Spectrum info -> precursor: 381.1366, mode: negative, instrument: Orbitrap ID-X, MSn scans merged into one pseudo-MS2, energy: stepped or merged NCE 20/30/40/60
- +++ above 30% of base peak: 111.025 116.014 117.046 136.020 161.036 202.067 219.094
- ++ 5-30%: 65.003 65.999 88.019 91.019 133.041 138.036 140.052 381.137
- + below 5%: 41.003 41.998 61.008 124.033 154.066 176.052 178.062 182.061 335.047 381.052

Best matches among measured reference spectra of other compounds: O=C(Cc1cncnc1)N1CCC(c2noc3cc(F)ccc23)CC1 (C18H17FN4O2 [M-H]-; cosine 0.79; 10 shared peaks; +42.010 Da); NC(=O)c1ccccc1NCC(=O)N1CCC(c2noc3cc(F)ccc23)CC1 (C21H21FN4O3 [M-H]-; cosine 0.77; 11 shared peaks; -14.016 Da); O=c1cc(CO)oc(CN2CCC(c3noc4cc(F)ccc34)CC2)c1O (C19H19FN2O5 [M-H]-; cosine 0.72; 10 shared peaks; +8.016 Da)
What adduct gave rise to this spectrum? [M-H]-
Which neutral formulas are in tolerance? C18H21F3N4S (-0.1 ppm), C20H19FN4O3 (-0.6 ppm), C16H28Cl2F4O (-3.8 ppm), C20H22ClF3N2 (+4.0 ppm); 57 CHNOPSFCl formulas within 5 ppm
So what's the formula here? C20H19FN4O3
Precursor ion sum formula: C20H18FN4O3-
Structure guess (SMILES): c12cc(F)ccc1c(C1CCN(C(=O)CNC(=O)c3cccnc3)CC1)no2
